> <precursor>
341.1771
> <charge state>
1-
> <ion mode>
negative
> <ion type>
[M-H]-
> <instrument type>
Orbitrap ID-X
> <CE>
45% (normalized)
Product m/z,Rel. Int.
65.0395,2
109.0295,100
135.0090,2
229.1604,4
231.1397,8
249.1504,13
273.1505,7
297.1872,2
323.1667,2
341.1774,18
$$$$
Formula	C21H26O4
Smiles	O=C(CCCCCCCCc1ccc(O)cc1)c1c(O)cccc1O
Name	Malabaricone B
